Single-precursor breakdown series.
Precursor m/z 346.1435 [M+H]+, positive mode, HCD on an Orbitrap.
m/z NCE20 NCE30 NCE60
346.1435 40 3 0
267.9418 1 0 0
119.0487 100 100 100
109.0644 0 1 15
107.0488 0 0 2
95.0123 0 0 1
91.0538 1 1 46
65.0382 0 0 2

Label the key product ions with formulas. 119.0487 C8H7O+, 109.0644 C7H9O+, 91.0538 C7H7+
Molecular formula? C22H19NO3
State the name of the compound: 4-[(2-Methylbenzoyl)amino]phenyl 2-methylbenzoate
Deduced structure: Cc1ccccc1C(=O)Nc1ccc(OC(=O)c2ccccc2C)cc1
